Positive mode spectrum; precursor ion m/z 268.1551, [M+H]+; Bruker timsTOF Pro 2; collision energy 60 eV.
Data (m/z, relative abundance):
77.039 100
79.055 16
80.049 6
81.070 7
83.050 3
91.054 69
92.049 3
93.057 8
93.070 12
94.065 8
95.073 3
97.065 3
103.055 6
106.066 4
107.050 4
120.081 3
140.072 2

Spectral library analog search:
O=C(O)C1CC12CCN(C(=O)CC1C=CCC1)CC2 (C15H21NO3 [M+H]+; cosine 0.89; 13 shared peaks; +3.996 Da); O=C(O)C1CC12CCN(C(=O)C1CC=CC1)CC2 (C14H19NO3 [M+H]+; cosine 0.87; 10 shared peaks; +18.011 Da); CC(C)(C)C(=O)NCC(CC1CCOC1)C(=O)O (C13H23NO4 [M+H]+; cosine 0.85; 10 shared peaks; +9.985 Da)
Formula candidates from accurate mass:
C11H22FNO5 (-1.4 ppm), C14H21NO4 (+2.9 ppm), C9H22ClN5O2 (+6.1 ppm), C8H22N5O3P (+6.7 ppm); 13 CHNOPSFCl formulas within 10 ppm
State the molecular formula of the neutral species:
C14H21NO4
Which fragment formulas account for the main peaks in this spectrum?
93.070 C7H9+, 93.057 C6H7N+, 91.054 C7H7+, 79.055 C6H7+, 77.039 C6H5+
Ring/double-bond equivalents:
5
Structural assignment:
CCC1(C(=O)N2CCC3(CC2)CC3C(=O)O)COC1
Which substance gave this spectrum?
6-(3-ethyloxetane-3-carbonyl)-6-azaspiro[2.5]octane-1-carboxylic acid
